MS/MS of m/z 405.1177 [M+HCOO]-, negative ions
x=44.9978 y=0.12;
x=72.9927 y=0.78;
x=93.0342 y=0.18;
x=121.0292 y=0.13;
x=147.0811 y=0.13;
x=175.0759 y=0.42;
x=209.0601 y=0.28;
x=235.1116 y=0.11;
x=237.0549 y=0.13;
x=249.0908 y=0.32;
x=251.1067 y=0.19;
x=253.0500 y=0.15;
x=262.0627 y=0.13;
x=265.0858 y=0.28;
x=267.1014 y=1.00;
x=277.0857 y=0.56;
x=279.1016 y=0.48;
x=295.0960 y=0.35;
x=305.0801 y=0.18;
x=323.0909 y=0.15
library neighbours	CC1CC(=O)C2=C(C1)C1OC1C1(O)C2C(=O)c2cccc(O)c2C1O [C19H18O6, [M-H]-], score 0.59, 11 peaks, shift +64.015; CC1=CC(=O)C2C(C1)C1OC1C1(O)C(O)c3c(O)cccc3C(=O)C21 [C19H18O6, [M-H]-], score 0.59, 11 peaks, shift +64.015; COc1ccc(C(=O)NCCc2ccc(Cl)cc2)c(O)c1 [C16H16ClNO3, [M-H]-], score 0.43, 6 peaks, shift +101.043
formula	C19H20O7
class	Tetralins
smiles	CC1CC(=O)C2C(O)(C1)CC(O)C13OC21C(=O)c1cccc(O)c1C3O
instrument	Orbitrap ID-X
collision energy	NCE 60%
